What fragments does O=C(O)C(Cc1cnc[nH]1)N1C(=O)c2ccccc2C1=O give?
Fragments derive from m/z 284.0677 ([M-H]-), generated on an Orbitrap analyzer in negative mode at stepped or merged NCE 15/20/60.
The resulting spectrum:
big peaks (30-100%):
146.024 [C8H4NO2-]
mid-size peaks (5-30%):
240.076 [C13H10N3O2-], 41.998 [CNO-], 284.066 [C14H10N3O4-]
